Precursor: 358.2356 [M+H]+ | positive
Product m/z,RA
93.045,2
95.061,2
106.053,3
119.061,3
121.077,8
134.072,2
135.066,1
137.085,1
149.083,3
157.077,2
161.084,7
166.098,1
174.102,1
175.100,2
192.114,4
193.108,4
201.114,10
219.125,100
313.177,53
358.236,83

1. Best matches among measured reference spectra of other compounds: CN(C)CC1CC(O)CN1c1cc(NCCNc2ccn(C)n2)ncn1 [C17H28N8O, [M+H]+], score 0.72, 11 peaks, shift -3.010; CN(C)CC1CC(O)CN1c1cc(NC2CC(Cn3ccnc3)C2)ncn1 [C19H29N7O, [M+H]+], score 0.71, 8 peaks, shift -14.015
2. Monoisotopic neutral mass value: 357.2277
3. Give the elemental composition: C18H27N7O
4. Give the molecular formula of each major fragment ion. 313.177 C16H21N6O+, 219.125 C11H15N4O+, 201.114 C11H13N4+, 161.084 C8H9N4+, 121.077 C7H9N2+
5. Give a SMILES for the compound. CN(C)CC1CC(O)CN1c1cc(NC2CC(c3ncc[nH]3)C2)ncn1
6. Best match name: (3R,5R)-5-[(dimethylamino)methyl]-1-(6-{[3-(1H-imidazol-2-yl)cyclobutyl]amino}pyrimidin-4-yl)pyrrolidin-3-ol
7. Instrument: Bruker timsTOF Pro 2
8. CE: 20/40/60 eV combined
9. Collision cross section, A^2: 193.5
